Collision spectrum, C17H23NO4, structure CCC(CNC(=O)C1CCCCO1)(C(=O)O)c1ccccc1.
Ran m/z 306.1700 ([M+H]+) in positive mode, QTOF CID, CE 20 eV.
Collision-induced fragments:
strong (>30%): 260.1650 [C16H22NO2+]
medium (5-30%): 288.1599 [C17H22NO3+] 148.1124 [C10H14N+] 130.0866 [C6H12NO2+] 85.0652 [C5H9O+]
weak (<5%): 142.0866 [C7H12NO2+]
